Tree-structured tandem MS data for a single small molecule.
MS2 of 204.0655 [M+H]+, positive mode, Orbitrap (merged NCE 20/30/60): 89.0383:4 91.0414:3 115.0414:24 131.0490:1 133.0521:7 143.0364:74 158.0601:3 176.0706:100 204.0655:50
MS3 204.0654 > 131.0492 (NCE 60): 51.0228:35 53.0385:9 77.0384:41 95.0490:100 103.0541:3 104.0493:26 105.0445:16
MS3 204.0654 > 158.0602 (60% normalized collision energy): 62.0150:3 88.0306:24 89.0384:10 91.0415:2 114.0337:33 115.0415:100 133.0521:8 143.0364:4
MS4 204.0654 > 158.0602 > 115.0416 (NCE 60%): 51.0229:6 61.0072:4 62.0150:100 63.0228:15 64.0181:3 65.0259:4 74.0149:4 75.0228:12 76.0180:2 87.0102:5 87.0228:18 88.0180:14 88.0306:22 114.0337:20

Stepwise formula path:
C11H10NO3+ -(CH2O2)-> C10H8NO+ -(C2H3O)-> C8H5N+
FORMULA: C11H9NO3
SMILES: COc1nc(C(=O)O)cc2ccccc12
